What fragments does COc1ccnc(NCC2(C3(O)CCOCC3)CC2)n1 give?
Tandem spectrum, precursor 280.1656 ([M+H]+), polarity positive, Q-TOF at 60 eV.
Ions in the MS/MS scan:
(69.0449,9) = C3H5N2+,(70.0281,10),(77.0383,39) = C6H5+,(79.0538,16) = C6H7+,(81.0689,10) = C6H9+,(82.0281,17),(91.0542,28) = C7H7+,(94.0412,9) = C4H4N3+,(95.0608,16),(109.0399,100) = C5H5N2O+,(138.0669,16) = C6H8N3O+,(148.0518,10) = C7H6N3O+
